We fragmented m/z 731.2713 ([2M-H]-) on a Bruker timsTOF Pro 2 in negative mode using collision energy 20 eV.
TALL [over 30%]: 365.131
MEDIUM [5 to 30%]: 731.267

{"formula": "C18H20F2N2O4"}
